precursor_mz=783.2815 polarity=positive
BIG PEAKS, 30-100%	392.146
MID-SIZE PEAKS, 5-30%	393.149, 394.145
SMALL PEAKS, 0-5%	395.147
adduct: [2M+H]+
formula: C19H25N3O2S2
precursor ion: C38H51N6O4S4+
fragments: 392.146 C19H26N3O2S2+
instrument: Bruker timsTOF Pro 2
collision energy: 20/40/60 eV combined
ccs: 289.2
